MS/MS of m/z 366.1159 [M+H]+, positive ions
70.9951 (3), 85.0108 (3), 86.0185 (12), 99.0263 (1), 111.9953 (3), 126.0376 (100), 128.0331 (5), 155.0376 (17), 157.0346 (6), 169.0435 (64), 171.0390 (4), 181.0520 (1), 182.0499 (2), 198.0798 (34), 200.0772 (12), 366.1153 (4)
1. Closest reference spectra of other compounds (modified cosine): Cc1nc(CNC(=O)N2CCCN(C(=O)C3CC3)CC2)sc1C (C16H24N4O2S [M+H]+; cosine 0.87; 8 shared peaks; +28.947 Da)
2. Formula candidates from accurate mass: C16H22F3NOS2 (-2.4 ppm), C16H20ClN5OS (+2.5 ppm), C22H12FN5 (+2.6 ppm), C10H19N7O6S (-8.6 ppm); 108 CHNOPSFCl formulas within 10 ppm
3. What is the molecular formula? C16H20ClN5OS
4. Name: 4-(5-chloropyridin-2-yl)-N-[(4,5-dimethyl-1,3-thiazol-2-yl)methyl]piperazine-1-carboxamide
5. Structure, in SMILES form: Cc1nc(CNC(=O)N2CCN(c3ccc(Cl)cn3)CC2)sc1C
6. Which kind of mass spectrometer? Bruker timsTOF Pro 2
7. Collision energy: 20/40/60 eV combined
8. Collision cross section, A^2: 182.9
